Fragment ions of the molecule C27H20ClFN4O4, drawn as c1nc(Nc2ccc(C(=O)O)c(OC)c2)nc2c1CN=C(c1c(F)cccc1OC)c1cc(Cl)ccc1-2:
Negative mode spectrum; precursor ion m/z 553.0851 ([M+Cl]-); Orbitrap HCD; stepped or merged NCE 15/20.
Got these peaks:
[MZ=517.106 rel=100 assignment=C27H19ClFN4O4- / MZ=503.091 rel=35 assignment=C26H17ClFN4O4- / MZ=473.116 rel=9 / MZ=374.049 rel=4]
